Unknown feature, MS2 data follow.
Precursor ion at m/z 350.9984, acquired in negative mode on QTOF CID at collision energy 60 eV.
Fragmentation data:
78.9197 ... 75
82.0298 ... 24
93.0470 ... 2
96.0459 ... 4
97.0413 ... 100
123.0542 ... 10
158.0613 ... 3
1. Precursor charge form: [M-H]-
2. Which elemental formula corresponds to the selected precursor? C14H12BrN2O4-
3. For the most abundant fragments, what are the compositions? 97.0413 C4H5N2O-, 82.0298 C4H4NO-, 78.9197 Br-
4. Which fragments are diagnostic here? 78.9197 = bromide
5. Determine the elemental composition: C14H13BrN2O4
6. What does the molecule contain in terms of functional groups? carboxylic acid; tertiary amine; benzene ring; aryl bromide
7. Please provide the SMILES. c1cc(Br)cc2c1CN(Cc1nc(C(=O)O)co1)CCO2
